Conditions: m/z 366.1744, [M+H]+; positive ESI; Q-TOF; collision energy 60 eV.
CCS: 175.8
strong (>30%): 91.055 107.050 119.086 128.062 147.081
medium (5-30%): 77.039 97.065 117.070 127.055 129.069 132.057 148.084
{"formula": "C19H27NO4S", "groups": "sulfonamide; benzene ring", "smiles": "C1CCC(C2N(S(=O)(=O)CCc3ccc4c(c3)CCO4)CC2(C)C)O1", "name": "1-[2-(2,3-dihydro-1-benzofuran-5-yl)ethanesulfonyl]-3,3-dimethyl-2-(oxolan-2-yl)azetidine"}
